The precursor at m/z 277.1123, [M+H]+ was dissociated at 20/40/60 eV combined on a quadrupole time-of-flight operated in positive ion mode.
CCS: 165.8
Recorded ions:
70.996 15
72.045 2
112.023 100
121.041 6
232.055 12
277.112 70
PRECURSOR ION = C13H17N4OS+
FORMULA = C13H16N4OS
RDBE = 8
GROUPS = amide, aniline nitrogen, pyridine, thiazole
SMILES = Cc1nc(CNc2ccc(C(=O)N(C)C)cn2)cs1
